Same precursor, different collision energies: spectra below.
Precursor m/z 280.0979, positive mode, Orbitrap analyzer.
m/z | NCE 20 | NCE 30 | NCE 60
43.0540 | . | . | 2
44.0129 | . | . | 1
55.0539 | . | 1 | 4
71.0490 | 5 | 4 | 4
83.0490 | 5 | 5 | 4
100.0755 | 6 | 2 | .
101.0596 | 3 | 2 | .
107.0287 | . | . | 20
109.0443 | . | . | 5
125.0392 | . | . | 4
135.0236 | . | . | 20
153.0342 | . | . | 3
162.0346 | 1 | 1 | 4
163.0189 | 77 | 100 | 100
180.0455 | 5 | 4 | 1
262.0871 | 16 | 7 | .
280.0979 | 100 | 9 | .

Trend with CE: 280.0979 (C14H15FNO4+) dominant early, 163.0189 (C9H4FO2+) dominant late.
{"adduct": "[M+H]+", "formula": "C14H14FNO4", "smiles": "O=C(NC1(CO)CCOC1)c1cc(F)cc2ccoc12"}
